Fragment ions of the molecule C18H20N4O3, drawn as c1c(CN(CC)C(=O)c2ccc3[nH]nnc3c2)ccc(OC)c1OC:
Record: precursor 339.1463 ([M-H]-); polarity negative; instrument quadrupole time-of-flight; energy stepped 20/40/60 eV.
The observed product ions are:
89.027;3,90.035;4,117.034;21 C8H5O-,132.058;3,135.033;6,145.028;2 C9H5O2-,164.072;11 C9H10NO2-,172.039;2 C10H6NO2-,173.047;10 C8H5N4O-,187.063;24 C9H7N4O-,189.078;9 C9H9N4O-,203.094;7 C10H11N4O-,309.100;7 C16H13N4O3-,323.116;3 C17H15N4O3-,324.124;5 C17H16N4O3-,339.147;100 C18H19N4O3-
Ion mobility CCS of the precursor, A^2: 182.5
